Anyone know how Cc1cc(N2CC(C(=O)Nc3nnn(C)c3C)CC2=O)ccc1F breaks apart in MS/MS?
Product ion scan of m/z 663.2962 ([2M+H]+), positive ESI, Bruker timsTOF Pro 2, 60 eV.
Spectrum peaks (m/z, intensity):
85.0765	2
86.0608	3
113.0711	10
113.0818	4
125.0711	10
138.0717	29
167.0934	12
195.0882	100
207.0875	6
Collision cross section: 237.3
